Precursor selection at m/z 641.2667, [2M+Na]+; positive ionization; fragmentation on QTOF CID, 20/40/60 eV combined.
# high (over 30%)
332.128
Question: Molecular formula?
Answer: C16H20FNO4
